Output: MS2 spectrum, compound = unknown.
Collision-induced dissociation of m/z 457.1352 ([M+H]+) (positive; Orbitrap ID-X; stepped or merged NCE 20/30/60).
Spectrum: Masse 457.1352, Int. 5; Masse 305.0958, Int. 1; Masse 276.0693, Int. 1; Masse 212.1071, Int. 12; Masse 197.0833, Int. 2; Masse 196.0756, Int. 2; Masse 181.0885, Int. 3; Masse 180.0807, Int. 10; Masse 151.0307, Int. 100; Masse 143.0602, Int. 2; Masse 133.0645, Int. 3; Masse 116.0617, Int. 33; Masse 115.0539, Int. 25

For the [M+H]+ case the neutral comes to 457.1352 - 1.0073 = 456.1279 Da.
167 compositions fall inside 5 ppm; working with C24H25ClN2O3S (+1.1 ppm; RDBE 13).
Peak-by-peak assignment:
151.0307 C9H8Cl+, loss of C15H18N2O3S
116.0617 C9H8+, loss of C15H18ClN2O3S
115.0539 C9H7+, loss of C15H19ClN2O3S
Ontology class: Benzene and substituted derivatives / Sulfanilides
Identification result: kn-92 (C24H25ClN2O3S) with SMILES COc1ccc(S(=O)(=O)Nc2ccccc2CN(C)CC=Cc2ccc(Cl)cc2)cc1.
